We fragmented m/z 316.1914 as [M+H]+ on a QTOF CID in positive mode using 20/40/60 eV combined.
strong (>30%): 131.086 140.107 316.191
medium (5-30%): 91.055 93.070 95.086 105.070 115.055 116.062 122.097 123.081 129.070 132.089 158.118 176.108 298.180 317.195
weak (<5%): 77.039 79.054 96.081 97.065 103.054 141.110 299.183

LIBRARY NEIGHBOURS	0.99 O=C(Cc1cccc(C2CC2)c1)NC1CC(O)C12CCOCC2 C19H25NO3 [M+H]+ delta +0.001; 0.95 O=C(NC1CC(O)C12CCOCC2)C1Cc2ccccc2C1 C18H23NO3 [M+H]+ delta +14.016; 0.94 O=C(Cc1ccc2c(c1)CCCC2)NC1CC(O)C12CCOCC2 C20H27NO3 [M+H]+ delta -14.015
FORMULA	C19H25NO3
DIAGNOSTIC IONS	91.055 = benzyl/tropylium
SMILES	O=C(Cc1ccc2c(c1)CCC2)NC1CC(O)C12CCOCC2
